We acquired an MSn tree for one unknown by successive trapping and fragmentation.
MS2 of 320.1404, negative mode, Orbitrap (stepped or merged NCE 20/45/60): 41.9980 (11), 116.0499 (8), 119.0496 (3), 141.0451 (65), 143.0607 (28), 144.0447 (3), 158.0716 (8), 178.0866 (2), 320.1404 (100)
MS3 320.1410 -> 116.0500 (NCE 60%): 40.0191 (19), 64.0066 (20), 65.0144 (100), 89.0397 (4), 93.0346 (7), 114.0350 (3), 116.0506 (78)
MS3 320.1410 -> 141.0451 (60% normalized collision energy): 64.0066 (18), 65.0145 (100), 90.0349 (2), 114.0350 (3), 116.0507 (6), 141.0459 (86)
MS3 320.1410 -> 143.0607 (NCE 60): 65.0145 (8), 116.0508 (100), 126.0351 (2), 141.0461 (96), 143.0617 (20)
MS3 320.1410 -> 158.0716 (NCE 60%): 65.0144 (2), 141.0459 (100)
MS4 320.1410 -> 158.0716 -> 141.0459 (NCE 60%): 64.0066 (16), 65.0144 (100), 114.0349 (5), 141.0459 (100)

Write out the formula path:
C19H18N3O2- -(C11H12N2O2)-> C8H6N-
C19H18N3O2- -(C10H13NO2)-> C9H5N2-
C19H18N3O2- -(C10H11NO2)-> C9H7N2-
C19H18N3O2- -(C10H10O2)-> C9H8N3- -(H3N)-> C9H5N2-
ADDUCT	[M-H]-
FORMULA	C19H19N3O2
SMILES	COc1ccc(CCC(=O)NN=Cc2c[nH]c3ccccc23)cc1
